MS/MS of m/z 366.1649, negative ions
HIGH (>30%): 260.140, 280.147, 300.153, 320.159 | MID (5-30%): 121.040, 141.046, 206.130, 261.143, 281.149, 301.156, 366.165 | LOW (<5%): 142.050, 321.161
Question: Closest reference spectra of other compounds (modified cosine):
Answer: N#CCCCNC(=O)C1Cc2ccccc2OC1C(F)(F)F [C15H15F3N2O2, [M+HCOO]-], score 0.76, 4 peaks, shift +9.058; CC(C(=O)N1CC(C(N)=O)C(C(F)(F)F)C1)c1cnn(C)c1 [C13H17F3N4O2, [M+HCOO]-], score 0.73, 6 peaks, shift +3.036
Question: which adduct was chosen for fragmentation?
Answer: [M+HCOO]-
Question: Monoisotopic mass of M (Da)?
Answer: 321.1664
Question: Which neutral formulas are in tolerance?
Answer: C15H26F2NO2P (-0.7 ppm), C14H22F3N3O2 (+0.9 ppm), C17H21F2N3O (+4.4 ppm), C16H23N3O4 (-6.7 ppm), C20H20FN3 (+8.0 ppm); 25 CHNOPSFCl formulas within 10 ppm
Question: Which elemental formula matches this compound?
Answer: C14H22F3N3O2
Question: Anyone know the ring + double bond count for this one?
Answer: 4
Question: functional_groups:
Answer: amide, tertiary amine, pyrrolidine, trifluoromethyl
Question: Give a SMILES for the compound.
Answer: NC(=O)C1CN(CCC(=O)NC2CCCC2)CC1C(F)(F)F
Question: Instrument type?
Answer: Bruker timsTOF Pro 2
Question: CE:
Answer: 20 eV
Question: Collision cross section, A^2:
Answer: 176.6
